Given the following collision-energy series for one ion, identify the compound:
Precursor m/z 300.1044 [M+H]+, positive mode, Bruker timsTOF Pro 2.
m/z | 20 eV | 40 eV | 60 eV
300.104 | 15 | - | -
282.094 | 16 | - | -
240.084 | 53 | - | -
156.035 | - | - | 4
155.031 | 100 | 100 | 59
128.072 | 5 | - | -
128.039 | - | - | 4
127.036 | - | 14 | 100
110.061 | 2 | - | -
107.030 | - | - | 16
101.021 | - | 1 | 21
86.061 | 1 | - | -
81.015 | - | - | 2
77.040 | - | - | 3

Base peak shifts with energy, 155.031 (C8H5F2O+) first, then 127.036 (C7H5F2+) at the top of the ramp.
FRAGMENTS	282.094 C14H14F2NO3+; 240.084 C12H12F2NO2+; 155.031 C8H5F2O+; 127.036 C7H5F2+
FORMULA	C14H15F2NO4
SMILES	Cc1cc(F)c(C(=O)N2CCOC(CC(=O)O)C2)cc1F
NAME	2-[4-(2,5-difluoro-4-methylbenzoyl)morpholin-2-yl]acetic acid
